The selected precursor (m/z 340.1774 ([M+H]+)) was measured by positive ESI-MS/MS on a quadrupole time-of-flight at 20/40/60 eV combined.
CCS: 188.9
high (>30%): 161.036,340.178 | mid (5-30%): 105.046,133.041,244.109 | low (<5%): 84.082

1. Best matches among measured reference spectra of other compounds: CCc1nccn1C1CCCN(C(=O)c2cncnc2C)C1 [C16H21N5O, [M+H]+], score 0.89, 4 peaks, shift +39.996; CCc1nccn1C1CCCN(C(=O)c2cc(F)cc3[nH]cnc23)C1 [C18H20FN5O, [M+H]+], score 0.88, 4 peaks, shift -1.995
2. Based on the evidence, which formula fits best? C18H21N5O2
3. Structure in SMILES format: CCc1nccn1C1CCCN(C(=O)c2ccc3[nH]c(=O)[nH]c3c2)C1
